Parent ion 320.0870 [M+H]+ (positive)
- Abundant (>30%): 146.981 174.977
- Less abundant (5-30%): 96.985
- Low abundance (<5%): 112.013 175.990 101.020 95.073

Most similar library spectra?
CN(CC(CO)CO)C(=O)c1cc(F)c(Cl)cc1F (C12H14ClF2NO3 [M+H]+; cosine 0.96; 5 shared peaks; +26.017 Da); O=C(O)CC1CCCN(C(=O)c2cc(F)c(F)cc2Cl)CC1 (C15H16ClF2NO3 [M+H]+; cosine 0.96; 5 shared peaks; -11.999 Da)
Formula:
C14H16ClF2NO3
Precursor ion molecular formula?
C14H17ClF2NO3+
Exercise: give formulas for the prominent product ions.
174.977 C7H2ClF2O+, 146.981 C6H2ClF2+, 112.013 C6H2F2+
What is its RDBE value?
6
Annotated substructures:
amide, alcohol, benzene ring, pyrrolidine, aryl fluoride, aryl chloride
What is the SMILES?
O=C(c1cc(F)c(Cl)cc1F)N1CC(CO)C(CCO)C1
Instrument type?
Bruker timsTOF Pro 2
Collision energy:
60 eV
Collision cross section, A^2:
168.1
